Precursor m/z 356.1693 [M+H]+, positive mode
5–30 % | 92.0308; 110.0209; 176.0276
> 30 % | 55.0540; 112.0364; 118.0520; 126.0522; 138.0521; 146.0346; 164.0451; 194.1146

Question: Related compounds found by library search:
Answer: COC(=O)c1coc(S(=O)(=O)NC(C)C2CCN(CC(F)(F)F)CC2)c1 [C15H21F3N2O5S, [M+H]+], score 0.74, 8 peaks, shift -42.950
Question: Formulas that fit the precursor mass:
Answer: C16H20F3N5O (+0.1 ppm), C17H25NO7 (-3.0 ppm), C13H30ClN5S2 (-3.1 ppm), C10H25N7O5S (-5.0 ppm); 25 CHNOPSFCl formulas within 5 ppm
Question: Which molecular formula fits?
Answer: C16H20F3N5O
Question: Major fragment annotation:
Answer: 194.1146 C9H15F3N+; 146.0346 C7H4N3O+; 138.0521 C5H7F3N+; 126.0522 C4H7F3N+; 112.0364 C3H5F3N+; 110.0209 C3H3F3N+; 92.0308 C3H4F2N+; 55.0540 C4H7+
Question: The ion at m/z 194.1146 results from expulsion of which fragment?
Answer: C7H6N4O
Question: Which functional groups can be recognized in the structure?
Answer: amide, tertiary amine, piperidine, pyrazole, pyrimidine, trifluoromethyl
Question: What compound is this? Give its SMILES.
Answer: CC(NC(=O)c1cc2ncccn2n1)C1CCN(CC(F)(F)F)CC1
Question: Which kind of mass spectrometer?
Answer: Orbitrap ID-X
Question: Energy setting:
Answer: NCE 60%
